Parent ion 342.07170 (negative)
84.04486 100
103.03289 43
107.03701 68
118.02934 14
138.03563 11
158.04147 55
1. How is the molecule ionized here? [M-H]-
2. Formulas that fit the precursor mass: C16H16ClF2NO3 (+0.9 ppm), C10H14FN9S2 (-2.3 ppm), C14H15F2N3O3S (-3.6 ppm); 46 CHNOPSFCl formulas within 5 ppm
3. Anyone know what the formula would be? C14H15F2N3O3S
4. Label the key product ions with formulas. 138.03563 C7H5FNO-; 118.02934 C7H4NO-; 107.03701 C6H5NO-; 103.03289 C3H7N2S-; 84.04486 C4H6NO-
5. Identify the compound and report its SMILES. CN=C1SC(CC(=O)Nc2ccc(OC(F)F)cc2)C(=O)N1C
6. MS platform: Orbitrap ID-X
7. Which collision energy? NCE 60
